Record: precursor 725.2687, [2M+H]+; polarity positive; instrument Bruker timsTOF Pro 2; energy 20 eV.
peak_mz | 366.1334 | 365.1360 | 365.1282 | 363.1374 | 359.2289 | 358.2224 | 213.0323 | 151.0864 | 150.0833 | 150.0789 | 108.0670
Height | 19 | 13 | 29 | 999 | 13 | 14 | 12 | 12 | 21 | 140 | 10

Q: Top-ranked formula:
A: C18H22N2O4S
Q: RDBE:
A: 9
Q: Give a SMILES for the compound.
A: c1(NS(=O)(=O)c2cc(C(C)C)ccc2OC)ccc(NC(C)=O)cc1
